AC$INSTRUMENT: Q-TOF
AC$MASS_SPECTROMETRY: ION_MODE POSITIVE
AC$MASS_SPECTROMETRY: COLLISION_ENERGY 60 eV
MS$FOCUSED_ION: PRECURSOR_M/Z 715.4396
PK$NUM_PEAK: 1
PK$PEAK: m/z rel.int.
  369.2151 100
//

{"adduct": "[2M+Na]+", "formula": "C20H30N2O3", "precursor_ion": "C40H60N4NaO6+", "fragments": "369.2151 C20H30N2NaO3+"}
